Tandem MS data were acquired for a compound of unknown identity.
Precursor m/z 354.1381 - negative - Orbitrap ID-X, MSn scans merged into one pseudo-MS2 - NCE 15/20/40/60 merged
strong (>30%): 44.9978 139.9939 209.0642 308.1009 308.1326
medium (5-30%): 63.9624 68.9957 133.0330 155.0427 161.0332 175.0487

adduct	[M+HCOO]-
formula	C16H23NO3S
smiles	CC(C)(C)NC(=O)c1ccc(S(=O)(=O)C2CCCC2)cc1
